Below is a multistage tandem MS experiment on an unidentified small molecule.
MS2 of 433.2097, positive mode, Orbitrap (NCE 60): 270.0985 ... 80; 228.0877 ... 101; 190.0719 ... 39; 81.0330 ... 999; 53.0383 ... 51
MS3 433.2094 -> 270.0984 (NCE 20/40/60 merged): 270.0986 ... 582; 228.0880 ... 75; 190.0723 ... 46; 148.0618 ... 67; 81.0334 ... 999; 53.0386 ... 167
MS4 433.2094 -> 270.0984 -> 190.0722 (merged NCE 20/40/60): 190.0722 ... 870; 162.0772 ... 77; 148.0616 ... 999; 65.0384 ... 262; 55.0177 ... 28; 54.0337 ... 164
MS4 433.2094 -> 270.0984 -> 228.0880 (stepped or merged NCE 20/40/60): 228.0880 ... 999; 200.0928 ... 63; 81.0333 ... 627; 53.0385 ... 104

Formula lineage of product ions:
C22H25N8O2+ -(C9H13N3)-> C13H12N5O2+ -(C5H4O)-> C8H8N5O+
C22H25N8O2+ -(C9H13N3)-> C13H12N5O2+ -(C2H2O)-> C11H10N5O+
adduct: [M+H]+
formula: C22H24N8O2
smiles: O=C(CCc1nnc2ccc(NCc3ccco3)nn12)N1CCN(c2ccccn2)CC1
